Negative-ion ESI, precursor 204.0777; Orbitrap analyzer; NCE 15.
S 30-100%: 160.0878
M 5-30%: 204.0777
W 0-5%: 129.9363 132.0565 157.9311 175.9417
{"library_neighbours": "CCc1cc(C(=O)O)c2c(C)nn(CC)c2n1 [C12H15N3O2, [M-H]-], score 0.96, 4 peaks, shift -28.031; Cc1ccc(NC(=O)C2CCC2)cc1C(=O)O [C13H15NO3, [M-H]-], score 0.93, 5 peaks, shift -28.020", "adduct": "[M-H]-", "neutral_mass": "205.0851", "formula": "C10H11N3O2", "precursor_ion": "C10H10N3O2-", "fragments": "160.0878 C9H10N3-", "smiles": "CCn1ncc2cc(C(=O)O)c(C)nc21"}
